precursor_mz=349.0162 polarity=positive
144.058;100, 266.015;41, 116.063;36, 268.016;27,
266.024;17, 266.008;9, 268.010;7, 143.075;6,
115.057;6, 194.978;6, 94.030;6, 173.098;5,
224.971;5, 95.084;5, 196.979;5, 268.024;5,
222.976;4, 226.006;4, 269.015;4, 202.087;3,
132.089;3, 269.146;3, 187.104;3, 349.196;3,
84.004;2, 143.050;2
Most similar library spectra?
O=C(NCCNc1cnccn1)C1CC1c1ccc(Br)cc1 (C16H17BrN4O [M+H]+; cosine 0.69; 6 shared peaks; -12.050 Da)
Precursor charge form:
[M+Na]+
Suggest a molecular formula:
C13H15BrN2O3
Please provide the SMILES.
C1(C(=O)NCCOC(N)=O)CC1c1cccc(Br)c1
Library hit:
2-{[2-(3-bromophenyl)cyclopropyl]formamido}ethyl carbamate
Which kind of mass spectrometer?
Bruker timsTOF Pro 2
Collision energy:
40 eV
Collision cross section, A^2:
183.2
